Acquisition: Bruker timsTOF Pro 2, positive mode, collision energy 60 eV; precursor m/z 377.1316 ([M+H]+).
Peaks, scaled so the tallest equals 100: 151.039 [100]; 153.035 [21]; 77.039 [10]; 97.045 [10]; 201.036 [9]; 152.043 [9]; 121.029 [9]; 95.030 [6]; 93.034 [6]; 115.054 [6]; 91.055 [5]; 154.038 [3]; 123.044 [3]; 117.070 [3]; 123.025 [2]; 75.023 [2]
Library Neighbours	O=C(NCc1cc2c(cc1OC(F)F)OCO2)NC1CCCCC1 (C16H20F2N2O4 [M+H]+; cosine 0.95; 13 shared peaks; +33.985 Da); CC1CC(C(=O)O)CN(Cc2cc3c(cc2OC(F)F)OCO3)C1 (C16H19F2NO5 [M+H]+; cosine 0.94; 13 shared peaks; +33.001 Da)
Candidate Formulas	C19H18F2N2O4 (+2.3 ppm), C12H26FN2O6PS (+2.7 ppm), C12H27ClFN4O2PS (-5.8 ppm); 132 CHNOPSFCl formulas within 10 ppm
Formula	C19H18F2N2O4
Fragments	153.035 C8H6FO2+; 151.039 C8H7O3+; 77.039 C6H5+
Rdbe	11
Smiles	O=C(NCc1cc2c(cc1OC(F)F)OCO2)NCC1Cc2ccccc21
Name	3-({bicyclo[4.2.0]octa-1,3,5-trien-7-yl}methyl)-1-{[6-(difluoromethoxy)-1,3-dioxaindan-5-yl]methyl}urea
